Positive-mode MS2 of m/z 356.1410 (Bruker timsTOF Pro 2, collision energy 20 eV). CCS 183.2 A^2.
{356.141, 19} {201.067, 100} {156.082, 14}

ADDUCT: [M+H]+
FORMULA: C19H18FN3O3
PRECURSOR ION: C19H19FN3O3+
FRAGMENTS: 156.082 C8H11FNO+
GROUPS: amide, benzene ring, pyrimidine, aryl fluoride
SMILES: O=C(CCc1nc2ccccc2c(=O)[nH]1)NCCOc1ccccc1F
